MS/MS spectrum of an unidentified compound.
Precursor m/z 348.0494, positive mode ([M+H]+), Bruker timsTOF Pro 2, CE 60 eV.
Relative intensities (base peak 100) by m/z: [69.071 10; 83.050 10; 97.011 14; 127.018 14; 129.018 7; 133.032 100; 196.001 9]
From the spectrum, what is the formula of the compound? C14H18ClNO3S2. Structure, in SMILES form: CCSc1ccc(Cl)cc1NC(=O)CC1CCS(=O)(=O)C1. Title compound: N-[5-chloro-2-(ethylsulfanyl)phenyl]-2-(1,1-dioxo-1lambda6-thiolan-3-yl)acetamide.
